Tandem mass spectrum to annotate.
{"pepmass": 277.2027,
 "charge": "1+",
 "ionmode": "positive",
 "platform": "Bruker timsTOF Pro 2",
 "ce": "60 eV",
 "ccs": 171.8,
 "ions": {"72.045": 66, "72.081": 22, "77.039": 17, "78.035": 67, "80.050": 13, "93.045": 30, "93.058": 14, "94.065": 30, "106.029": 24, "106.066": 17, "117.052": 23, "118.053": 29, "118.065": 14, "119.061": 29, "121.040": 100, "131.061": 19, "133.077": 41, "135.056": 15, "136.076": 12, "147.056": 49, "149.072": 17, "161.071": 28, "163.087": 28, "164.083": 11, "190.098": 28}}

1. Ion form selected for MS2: [M+H]+
2. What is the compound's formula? C15H24N4O
3. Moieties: amide, tertiary amine, aniline nitrogen, pyridine, piperazine
4. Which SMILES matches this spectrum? CC1CN(c2ccc(C(=O)N(C)C)cn2)CC(C)N1C
